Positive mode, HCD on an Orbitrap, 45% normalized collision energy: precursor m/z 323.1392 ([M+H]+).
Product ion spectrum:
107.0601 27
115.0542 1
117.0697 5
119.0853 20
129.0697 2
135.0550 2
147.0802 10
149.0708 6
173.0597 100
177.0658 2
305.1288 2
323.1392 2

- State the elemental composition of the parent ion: C19H19N2O3+
- Deduce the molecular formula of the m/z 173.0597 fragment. C11H9O2+
- Which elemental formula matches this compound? C19H18N2O3
- Translate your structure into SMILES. CC(=O)Nc1ccc(NC(=O)c2oc3ccc(C)cc3c2C)cc1
